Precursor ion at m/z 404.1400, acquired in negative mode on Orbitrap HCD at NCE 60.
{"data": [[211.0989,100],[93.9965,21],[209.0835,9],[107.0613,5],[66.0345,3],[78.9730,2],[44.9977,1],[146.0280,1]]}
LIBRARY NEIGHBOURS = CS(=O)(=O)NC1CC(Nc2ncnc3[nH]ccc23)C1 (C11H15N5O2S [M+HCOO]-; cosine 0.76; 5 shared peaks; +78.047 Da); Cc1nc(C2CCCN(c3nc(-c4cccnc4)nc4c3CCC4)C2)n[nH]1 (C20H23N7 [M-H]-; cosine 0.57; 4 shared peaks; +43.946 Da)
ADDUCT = [M+HCOO]-
FORMULA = C17H21N5O2S
RDBE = 10
GROUPS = sulfonamide; pyridine; pyrimidine
SMILES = n1c(-c2cccnc2)nc2c(c1NC1CC(NS(C)(=O)=O)C1)CCC2
